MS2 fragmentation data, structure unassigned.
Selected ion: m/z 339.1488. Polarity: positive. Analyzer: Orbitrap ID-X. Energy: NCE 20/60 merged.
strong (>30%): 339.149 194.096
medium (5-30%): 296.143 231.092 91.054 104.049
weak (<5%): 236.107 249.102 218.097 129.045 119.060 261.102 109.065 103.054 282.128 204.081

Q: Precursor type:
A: [M+H]+
Q: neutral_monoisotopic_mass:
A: 338.1419
Q: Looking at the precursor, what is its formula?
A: C23H19N2O+
Q: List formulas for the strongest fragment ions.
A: 231.092 C16H11N2+; 91.054 C7H7+
Q: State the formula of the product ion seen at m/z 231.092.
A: C16H11N2+
Q: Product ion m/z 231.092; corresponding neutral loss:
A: C7H8O
Q: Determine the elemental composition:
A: C23H18N2O
Q: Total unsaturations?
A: 16
Q: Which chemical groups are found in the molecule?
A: benzene ring, pyrimidine
Q: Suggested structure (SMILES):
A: Cc1ccc(-n2c(-c3ccccc3)cc(-c3ccccc3)nc2=O)cc1
